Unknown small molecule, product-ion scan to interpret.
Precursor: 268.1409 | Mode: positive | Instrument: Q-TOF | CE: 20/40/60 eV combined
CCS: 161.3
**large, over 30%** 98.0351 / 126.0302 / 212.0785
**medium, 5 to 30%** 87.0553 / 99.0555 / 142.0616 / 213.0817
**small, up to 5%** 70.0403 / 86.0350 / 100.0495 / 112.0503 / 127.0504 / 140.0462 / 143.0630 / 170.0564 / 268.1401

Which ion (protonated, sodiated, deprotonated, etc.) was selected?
[M+H]+
Empirical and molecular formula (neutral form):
C11H17N5O3
Elucidated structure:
COCc1noc(Cn2cnn(C(C)(C)C)c2=O)n1
